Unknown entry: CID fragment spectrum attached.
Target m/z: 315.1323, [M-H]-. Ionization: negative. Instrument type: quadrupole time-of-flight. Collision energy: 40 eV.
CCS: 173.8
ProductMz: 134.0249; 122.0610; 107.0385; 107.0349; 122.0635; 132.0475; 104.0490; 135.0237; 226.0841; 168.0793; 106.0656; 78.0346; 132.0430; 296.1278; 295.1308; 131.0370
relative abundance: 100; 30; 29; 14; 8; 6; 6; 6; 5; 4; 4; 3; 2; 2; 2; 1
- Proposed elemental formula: C15H19F3N2O2
- Write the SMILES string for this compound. COc1cccc(NC(=O)CN2CCCC(C(F)(F)F)C2)c1
- Name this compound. N-(3-methoxyphenyl)-2-[3-(trifluoromethyl)piperidin-1-yl]acetamide
